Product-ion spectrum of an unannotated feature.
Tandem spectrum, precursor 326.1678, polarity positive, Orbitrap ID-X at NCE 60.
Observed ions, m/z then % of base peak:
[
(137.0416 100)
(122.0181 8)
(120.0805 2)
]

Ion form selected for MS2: [M+H]+. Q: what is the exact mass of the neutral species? 325.1613. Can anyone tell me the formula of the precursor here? C19H24N3S+. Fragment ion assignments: 137.0416 C8H9S+, 122.0181 C7H6S+. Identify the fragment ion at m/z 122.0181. C7H6S+. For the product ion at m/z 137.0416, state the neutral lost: C11H15N3. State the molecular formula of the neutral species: C19H23N3S. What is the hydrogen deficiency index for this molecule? 10. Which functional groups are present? tertiary amine; thioether; benzene ring; pyridine; pyrrolidine. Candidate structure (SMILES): CSc1ccc(CN2CCC3CN(c4ccccn4)CC32)cc1.
